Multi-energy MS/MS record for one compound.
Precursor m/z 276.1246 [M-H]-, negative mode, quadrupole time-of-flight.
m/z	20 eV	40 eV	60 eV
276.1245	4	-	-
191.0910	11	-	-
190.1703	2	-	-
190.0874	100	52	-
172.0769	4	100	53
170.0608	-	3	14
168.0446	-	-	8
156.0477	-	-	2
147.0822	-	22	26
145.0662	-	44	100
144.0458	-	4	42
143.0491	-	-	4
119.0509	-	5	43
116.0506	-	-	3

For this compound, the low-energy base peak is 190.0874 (C11H12NO2-) and the high-energy base peak is 145.0662 (C10H9O-).
Q: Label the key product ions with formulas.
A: 190.0874 C11H12NO2-; 172.0769 C11H10NO-; 170.0608 C11H8NO-; 147.0822 C10H11O-; 145.0662 C10H9O-; 144.0458 C9H6NO-; 119.0509 C8H7O-
Q: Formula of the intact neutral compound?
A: C15H19NO4
Q: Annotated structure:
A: COC(=O)CCNC(=O)c1cc2c(cc1O)CCCC2
Q: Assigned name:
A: methyl 3-[(3-hydroxy-5,6,7,8-tetrahydronaphthalen-2-yl)formamido]propanoate
